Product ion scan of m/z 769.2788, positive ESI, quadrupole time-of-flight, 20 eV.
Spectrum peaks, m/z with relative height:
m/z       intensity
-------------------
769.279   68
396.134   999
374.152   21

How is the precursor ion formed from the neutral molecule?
[2M+Na]+
Identify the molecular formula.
C19H20FN3O4
